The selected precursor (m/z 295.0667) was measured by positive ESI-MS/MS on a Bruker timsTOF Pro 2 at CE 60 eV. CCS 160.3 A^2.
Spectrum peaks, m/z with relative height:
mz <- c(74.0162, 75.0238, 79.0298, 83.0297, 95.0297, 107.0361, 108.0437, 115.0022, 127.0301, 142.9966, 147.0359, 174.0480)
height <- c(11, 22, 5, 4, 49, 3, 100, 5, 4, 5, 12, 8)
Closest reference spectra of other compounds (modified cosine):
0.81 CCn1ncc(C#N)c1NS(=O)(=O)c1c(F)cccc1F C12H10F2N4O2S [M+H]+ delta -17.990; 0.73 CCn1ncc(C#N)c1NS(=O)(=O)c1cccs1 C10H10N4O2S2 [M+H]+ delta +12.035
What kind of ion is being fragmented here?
[M+H]+
What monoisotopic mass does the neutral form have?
294.0587
Identify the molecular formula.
C12H11FN4O2S
Which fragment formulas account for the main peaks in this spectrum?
142.9966 C6H4FOS+; 115.0022 C5H4FS+; 95.0297 C6H4F+
Output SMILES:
N(c1c(C#N)cnn1CC)S(=O)(=O)c1ccccc1F
